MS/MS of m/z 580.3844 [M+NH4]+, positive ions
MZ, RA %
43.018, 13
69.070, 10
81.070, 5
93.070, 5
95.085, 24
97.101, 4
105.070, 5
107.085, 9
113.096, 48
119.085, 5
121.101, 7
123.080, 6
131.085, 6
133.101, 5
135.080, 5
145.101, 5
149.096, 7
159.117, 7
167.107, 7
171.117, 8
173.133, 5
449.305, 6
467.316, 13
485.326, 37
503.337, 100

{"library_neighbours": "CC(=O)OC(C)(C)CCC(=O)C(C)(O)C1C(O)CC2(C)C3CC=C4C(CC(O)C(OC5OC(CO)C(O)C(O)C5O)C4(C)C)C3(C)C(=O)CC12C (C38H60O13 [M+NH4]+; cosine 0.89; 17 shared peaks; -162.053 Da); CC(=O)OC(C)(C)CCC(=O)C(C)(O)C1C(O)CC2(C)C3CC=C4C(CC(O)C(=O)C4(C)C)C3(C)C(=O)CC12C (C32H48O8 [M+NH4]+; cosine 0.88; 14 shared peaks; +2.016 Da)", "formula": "C32H50O8", "np_class": "Terpenoids > Triterpenoids", "name": "Cucurbitacin IIa", "smiles": "CC(=O)OC(C)(C)CCC(=O)C(C)(O)C1C(O)CC2(C)C3CC=C4C(CC(O)C(O)C4(C)C)C3(C)C(=O)CC12C", "main_genus": "Hemsleya", "instrument": "Orbitrap ID-X, MSn scans merged into one pseudo-MS2", "collision_energy": "stepped or merged NCE 15/20/40/60"}
